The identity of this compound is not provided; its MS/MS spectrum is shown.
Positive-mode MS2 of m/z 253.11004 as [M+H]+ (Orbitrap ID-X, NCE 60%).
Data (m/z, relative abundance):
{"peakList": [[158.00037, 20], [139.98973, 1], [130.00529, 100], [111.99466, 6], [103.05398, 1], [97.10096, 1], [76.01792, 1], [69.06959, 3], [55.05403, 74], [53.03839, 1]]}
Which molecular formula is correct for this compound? C13H17ClN2O
Elucidated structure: CC(NC(=O)c1ncccc1Cl)C1CCCC1
